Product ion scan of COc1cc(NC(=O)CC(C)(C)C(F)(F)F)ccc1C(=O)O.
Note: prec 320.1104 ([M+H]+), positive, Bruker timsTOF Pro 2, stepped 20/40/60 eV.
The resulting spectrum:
    302.101	100
    150.056	91
    107.037	13
    320.111	8
    92.050	7
    135.032	6
    79.043	6
    85.046	5
    120.045	4
    94.066	3
